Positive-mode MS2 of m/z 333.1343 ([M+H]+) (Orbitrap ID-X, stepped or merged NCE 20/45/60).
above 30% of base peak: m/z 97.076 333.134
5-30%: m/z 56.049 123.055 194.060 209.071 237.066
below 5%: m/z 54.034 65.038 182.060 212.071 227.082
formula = C19H16N4O2
smiles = Cc1cc(C(=O)Nc2cccc(-c3nc4ccccc4o3)c2)n(C)n1
